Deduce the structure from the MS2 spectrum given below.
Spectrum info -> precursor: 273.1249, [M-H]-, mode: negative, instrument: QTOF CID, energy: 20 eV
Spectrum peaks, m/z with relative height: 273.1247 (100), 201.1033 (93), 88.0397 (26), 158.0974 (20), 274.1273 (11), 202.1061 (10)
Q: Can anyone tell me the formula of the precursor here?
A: C15H17N2O3-
Q: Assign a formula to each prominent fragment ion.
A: 201.1033 C12H13N2O-, 158.0974 C11H12N-, 88.0397 C3H6NO2-
Q: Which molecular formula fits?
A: C15H18N2O3
Q: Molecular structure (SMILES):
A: Cn1cc(CCC(=O)NCCC(=O)O)c2ccccc21
